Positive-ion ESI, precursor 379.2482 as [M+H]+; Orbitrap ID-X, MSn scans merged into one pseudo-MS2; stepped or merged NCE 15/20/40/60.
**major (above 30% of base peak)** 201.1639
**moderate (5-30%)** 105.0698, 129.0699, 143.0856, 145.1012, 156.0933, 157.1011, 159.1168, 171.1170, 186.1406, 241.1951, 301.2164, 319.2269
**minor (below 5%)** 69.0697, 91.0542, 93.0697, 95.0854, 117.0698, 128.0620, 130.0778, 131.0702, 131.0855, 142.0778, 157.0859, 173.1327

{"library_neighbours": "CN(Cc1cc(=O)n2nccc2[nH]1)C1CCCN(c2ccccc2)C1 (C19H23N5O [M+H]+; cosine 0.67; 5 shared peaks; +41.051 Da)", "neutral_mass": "378.2406", "formula": "C22H34O5", "precursor_ion": "C22H35O5+", "neutral_losses": "C2H4O2 (acetic acid) to 319.2269", "class": "Lipids and lipid-like molecules > Prenol lipids > Diterpenoids", "smiles": "CC(=O)OCC1=CCC2C(C)(C)CCCC2(C)C12CCC(C)(CC(=O)O)O2", "name": "17-Acetoxygrindelic acid"}
